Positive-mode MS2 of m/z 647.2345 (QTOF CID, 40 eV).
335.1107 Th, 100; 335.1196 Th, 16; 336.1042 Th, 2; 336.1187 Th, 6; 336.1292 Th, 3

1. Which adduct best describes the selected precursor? [2M+Na]+
2. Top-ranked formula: C16H16N4O3
